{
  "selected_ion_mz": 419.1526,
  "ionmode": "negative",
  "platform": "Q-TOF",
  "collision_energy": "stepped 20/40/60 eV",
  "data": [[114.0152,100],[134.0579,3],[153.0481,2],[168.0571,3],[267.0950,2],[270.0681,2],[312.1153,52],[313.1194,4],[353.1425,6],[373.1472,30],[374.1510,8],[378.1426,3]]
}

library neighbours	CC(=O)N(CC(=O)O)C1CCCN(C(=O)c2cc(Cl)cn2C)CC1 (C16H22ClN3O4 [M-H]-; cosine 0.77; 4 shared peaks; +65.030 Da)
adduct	[M+HCOO]-
neutral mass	374.1554
formula	C19H20F2N4O2
precursor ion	C20H21F2N4O4-
fragments	373.1472 C19H19F2N4O2-, 353.1425 C19H18FN4O2-, 114.0152 C5H2F2N-
smiles	CC(NC(=O)N1CC2CC(C1)c1cccc(=O)n1C2)c1c(F)cncc1F
